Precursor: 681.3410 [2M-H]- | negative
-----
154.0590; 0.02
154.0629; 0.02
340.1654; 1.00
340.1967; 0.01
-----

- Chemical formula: C19H23N3O3
- Precursor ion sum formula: C38H45N6O6-
- Exercise: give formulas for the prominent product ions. 340.1654 C19H22N3O3-
- Identify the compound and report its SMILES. CC1(C)CCC(C(=O)N2CCC3(C2)NC(=O)NC3=O)c2ccccc21
- Instrument: Bruker timsTOF Pro 2
- Collision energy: stepped 20/40/60 eV
- Collision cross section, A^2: 256.8
